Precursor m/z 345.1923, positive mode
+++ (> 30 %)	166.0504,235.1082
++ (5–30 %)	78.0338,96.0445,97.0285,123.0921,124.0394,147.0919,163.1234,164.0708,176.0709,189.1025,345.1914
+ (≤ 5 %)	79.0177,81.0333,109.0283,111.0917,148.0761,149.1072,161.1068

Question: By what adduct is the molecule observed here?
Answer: [M+H]+
Question: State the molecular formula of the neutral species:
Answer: C18H24N4O3
Question: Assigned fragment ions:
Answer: 235.1082 C12H15N2O3+; 189.1025 C11H13N2O+; 176.0709 C10H10NO2+; 166.0504 C8H8NO3+; 164.0708 C9H10NO2+; 163.1234 C10H15N2+; 96.0445 C5H6NO+; 78.0338 C5H4N+
Question: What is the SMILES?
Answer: CC(=O)NCc1ccc(C(=O)N2CCCC2c2c(C)nn(C)c2C)o1
Question: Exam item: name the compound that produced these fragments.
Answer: N-({5-[2-(1,3,5-trimethyl-1H-pyrazol-4-yl)pyrrolidine-1-carbonyl]furan-2-yl}methyl)acetamide
Question: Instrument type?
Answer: Bruker timsTOF Pro 2
Question: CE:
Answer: stepped 20/40/60 eV
Question: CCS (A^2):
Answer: 173.7
